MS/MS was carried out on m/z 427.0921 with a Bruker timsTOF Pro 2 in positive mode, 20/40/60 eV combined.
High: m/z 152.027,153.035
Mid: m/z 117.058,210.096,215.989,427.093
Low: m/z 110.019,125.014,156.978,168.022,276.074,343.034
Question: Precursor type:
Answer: [M+H]+
Question: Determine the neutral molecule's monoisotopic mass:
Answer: 426.0839
Question: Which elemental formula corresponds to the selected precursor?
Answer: C19H24ClN2O3S2+
Question: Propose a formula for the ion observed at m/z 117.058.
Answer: C8H7N+
Question: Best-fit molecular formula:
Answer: C19H23ClN2O3S2
Question: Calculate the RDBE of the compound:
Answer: 9
Question: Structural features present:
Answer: amide, aniline nitrogen, sulfonamide, benzene ring, thiophene, aryl chloride
Question: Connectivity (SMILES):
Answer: CC(C)(C)C(=O)NCCc1ccc(S(=O)(=O)N2CCc3c(Cl)cccc32)s1
